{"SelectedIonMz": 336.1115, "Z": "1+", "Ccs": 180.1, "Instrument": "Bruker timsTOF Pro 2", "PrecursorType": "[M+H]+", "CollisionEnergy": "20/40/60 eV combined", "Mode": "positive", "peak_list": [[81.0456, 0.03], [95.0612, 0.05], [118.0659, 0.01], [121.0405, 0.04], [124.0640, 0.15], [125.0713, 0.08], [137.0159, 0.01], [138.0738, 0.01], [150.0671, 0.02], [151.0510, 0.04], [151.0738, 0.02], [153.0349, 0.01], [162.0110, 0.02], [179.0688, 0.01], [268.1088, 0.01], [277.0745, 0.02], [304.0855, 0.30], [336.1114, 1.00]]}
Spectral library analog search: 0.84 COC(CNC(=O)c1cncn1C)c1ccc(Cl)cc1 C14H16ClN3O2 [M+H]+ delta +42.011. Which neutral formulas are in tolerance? C16H18ClN3O3 (+1.7 ppm), C11H23F2NO4S2 (+1.7 ppm), C14H17N5O3S (-2.9 ppm), C10H20ClF2N3O5 (-5.2 ppm), C13H19ClF5NO (-9.9 ppm); 73 CHNOPSFCl formulas within 10 ppm. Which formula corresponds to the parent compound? C16H18ClN3O3. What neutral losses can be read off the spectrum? CH4O (methanol) to 304.0855. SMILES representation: COC(CNC(=O)c1cnc2n1CCOC2)c1ccccc1Cl.
